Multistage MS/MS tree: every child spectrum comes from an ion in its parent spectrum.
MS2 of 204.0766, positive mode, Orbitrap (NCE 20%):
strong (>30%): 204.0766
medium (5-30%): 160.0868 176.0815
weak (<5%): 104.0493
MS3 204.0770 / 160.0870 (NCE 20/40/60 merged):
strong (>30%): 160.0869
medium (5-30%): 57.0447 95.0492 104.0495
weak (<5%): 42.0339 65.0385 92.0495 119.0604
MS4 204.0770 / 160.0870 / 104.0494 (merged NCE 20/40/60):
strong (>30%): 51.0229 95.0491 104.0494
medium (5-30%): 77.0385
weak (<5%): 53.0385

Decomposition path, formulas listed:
C10H10N3O2+, minus CO2 gives C9H10N3+, minus C2H4N2 gives C7H6N+
{"adduct": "[M+H]+", "formula": "C10H9N3O2", "smiles": "n1(C)cnc(-c2ccc(C(=O)O)cc2)n1", "name": "4-(1-methyl-1H-1,2,4-triazol-3-yl)benzoic acid"}
